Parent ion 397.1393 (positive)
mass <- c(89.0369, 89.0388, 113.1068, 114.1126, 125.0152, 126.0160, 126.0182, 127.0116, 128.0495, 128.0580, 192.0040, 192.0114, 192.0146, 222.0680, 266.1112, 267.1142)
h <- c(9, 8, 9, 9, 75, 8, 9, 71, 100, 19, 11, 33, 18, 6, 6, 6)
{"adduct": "[M+Na]+", "formula": "C19H23ClN4O2", "fragments": "222.0680 C12H13ClNO+; 128.0495 C9H6N+; 125.0152 C7H6Cl+; 113.1068 C6H13N2+; 89.0388 C7H5+", "groups": "amide; tertiary amine; benzene ring; piperazine; aryl chloride", "smiles": "CC(c1nc(C2CC2)no1)N1CCN(C(=O)Cc2ccccc2Cl)CC1", "name": "2-(2-chlorophenyl)-1-{4-[1-(3-cyclopropyl-1,2,4-oxadiazol-5-yl)ethyl]piperazin-1-yl}ethan-1-one", "instrument": "Bruker timsTOF Pro 2", "collision_energy": "40 eV", "ccs": "184.5"}
